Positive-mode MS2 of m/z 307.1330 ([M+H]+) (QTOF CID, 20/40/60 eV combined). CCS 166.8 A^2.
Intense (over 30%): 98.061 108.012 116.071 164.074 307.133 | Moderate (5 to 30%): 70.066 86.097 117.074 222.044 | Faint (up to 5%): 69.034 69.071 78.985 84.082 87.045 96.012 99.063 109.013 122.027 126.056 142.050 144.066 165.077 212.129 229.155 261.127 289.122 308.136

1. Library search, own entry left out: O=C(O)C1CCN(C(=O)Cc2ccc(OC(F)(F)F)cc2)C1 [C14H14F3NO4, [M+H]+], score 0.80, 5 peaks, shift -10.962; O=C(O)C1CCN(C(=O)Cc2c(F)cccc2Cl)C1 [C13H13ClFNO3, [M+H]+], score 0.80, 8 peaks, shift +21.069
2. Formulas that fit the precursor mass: C8H18F4N6S (+2.4 ppm), C12H22N2O5S (+2.6 ppm), C15H21F3OS (-2.6 ppm), C14H23ClO5 (+7.6 ppm), C13H23O6P (+8.2 ppm); 43 CHNOPSFCl formulas within 10 ppm
3. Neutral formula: C12H22N2O5S
4. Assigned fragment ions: 289.122 C12H21N2O4S+, 164.074 C6H14NO2S+, 144.066 C6H10NO3+, 116.071 C5H10NO2+, 108.012 C2H6NO2S+, 98.061 C5H8NO+, 86.097 C5H12N+, 70.066 C4H8N+
5. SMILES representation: CCC(C)C(NS(C)(=O)=O)C(=O)N1CCC(C(=O)O)C1
6. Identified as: 1-(2-methanesulfonamido-3-methylpentanoyl)pyrrolidine-3-carboxylic acid
